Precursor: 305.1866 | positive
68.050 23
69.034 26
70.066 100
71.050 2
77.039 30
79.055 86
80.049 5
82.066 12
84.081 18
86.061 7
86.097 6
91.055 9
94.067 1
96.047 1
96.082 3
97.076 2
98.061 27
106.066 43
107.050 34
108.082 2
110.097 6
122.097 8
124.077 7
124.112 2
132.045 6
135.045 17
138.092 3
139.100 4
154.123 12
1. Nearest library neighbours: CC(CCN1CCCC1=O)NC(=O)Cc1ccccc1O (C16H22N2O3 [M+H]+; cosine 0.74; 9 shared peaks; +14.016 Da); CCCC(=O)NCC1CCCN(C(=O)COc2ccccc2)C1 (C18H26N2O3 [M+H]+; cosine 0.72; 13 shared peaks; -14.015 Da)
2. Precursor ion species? [M+H]+
3. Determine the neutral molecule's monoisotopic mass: 304.1787
4. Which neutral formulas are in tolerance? C17H24N2O3 (+2.1 ppm), C11H25N6O2P (+5.5 ppm), C15H21FN6 (-6.1 ppm), C12H24F4N2O2 (+6.4 ppm), C12H22F2N6O (-9.8 ppm); 15 CHNOPSFCl formulas within 10 ppm
5. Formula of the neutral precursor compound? C17H24N2O3
6. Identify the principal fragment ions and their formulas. 107.050 C7H7O+; 106.066 C7H8N+; 98.061 C5H8NO+; 79.055 C6H7+; 77.039 C6H5+; 70.066 C4H8N+; 69.034 C4H5O+; 68.050 C4H6N+
7. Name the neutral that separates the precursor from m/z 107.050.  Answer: C10H18N2O2
8. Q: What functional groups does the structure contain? carboxylic acid, amide, tertiary amine, benzene ring, pyrrolidine
9. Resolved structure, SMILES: CC(C)CN1CCC(C(=O)NC(C(=O)O)c2ccccc2)C1
10. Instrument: Bruker timsTOF Pro 2
11. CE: 60 eV
12. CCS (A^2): 177.7
